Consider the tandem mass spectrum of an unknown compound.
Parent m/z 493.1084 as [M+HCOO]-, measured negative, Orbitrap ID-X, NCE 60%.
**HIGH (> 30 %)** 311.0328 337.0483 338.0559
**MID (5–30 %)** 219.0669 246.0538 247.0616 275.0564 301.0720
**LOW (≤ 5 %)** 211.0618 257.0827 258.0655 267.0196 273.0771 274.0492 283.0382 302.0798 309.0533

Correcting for [M+HCOO]-, the parent compound comes out at 493.1084 - 44.9982 = 448.1102 Da.
Of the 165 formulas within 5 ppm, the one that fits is C24H18ClFN4O2 (-0.1 ppm, RDBE 17).
Main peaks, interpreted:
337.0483 C17H10ClN4O2-, loss of C8H9FO2
311.0328 C15H8ClN4O2-, loss of C10H11FO2
301.0720 C17H9N4O2-, loss of C8H10ClFO2
283.0382 C14H8ClN4O-, loss of C11H11FO3
275.0564 C15H7N4O2-, loss of C10H12ClFO2
211.0618 C11H7N4O-, loss of C14H12ClFO3
Parts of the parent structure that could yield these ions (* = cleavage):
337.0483 *Oc1ccc(Nc2ncnc3ccc(NC(=O)C=C)cc23)cc1Cl
311.0328 *Oc1ccc(Nc2ncnc3ccc(NC(*)=O)cc23)cc1Cl
301.0720 *Oc1ccc(Nc2ncnc3ccc(NC(=O)C=C)cc23)cc1*
283.0382 *Nc1ccc2ncnc(Nc3ccc(O*)c(Cl)c3)c2c1
Name: Allitinib; Formula: C24H18ClFN4O2; SMILES: c1cc2ncnc(Nc3ccc(OCc4cccc(F)c4)c(Cl)c3)c2cc1NC(=O)C=C
Classification: Organoheterocyclic compounds > Diazanaphthalenes > Benzodiazines
